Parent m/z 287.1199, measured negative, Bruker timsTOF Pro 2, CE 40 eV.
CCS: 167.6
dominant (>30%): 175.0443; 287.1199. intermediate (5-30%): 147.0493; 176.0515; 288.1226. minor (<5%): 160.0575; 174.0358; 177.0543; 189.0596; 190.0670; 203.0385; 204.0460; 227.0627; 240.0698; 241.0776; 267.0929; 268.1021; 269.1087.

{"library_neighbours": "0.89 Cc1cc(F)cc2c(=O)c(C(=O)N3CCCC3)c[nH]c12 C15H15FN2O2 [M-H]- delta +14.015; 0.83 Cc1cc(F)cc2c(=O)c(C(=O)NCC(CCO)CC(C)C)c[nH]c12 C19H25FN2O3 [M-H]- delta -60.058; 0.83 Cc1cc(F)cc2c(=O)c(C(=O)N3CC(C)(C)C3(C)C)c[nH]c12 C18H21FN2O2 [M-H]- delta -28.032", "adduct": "[M-H]-", "formula": "C16H17FN2O2", "fragments": "241.0776 C14H10FN2O-; 176.0515 C10H7FNO-; 175.0443 C10H6FNO-; 147.0493 C9H6FN-", "groups": "amide, benzene ring, pyridine, piperidine, aryl fluoride", "smiles": "Cc1cc(F)cc2c(=O)c(C(=O)N3CCCCC3)c[nH]c12"}
